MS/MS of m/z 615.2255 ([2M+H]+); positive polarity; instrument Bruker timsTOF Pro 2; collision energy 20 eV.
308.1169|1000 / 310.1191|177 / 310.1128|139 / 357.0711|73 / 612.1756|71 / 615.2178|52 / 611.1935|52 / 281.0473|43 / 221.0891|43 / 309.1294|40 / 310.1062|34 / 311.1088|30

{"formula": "C15H18ClN3O2", "fragments": "308.1169 C15H19ClN3O2+", "rdbe": "8"}
